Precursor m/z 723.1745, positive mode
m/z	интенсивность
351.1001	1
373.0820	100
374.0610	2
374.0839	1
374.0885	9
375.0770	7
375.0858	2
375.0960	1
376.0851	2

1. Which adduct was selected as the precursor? [2M+Na]+
2. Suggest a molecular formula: C14H17F3N2O3S
3. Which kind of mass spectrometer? Bruker timsTOF Pro 2
4. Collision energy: 20 eV
5. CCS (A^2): 264.0
